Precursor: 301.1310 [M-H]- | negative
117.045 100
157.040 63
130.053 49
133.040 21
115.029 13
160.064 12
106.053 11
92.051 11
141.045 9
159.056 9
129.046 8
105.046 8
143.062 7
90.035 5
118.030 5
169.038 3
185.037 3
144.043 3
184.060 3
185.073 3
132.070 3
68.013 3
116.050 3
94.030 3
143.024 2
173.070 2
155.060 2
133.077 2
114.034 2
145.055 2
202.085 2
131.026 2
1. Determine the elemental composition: C15H18N4O3
2. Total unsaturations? 9
3. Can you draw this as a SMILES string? O=C(CC1CCCO1)Nc1ccc(-n2cc(CO)nn2)cc1
4. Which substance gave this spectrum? N-{4-[4-(hydroxymethyl)-1H-1,2,3-triazol-1-yl]phenyl}-2-(oxolan-2-yl)acetamide
5. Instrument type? Bruker timsTOF Pro 2
6. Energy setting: 60 eV
7. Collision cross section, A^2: 180.5
